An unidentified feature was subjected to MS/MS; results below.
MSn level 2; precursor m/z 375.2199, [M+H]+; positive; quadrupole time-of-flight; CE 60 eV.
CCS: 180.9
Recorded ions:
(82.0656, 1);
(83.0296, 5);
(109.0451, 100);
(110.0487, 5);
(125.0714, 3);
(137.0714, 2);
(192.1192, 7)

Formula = C20H27FN4O2
Smiles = CC(=O)N1CCC2C(C1)NC(=O)N2C1CCN(Cc2cccc(F)c2)CC1
